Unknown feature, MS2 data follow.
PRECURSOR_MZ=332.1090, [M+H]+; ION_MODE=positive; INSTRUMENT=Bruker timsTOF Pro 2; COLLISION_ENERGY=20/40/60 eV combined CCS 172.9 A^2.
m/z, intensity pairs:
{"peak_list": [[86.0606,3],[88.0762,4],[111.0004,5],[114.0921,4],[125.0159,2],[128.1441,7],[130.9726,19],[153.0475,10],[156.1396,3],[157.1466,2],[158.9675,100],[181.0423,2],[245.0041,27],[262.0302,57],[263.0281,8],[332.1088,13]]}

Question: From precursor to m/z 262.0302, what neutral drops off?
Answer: C5H10
Question: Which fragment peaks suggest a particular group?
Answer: 125.0159 = chlorobenzyl
Question: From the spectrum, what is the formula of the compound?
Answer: C15H22ClNO3S
Question: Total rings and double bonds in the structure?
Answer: 5
Question: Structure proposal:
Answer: CC(C)C(C)NC(=O)C(C)(C)S(=O)(=O)c1ccc(Cl)cc1
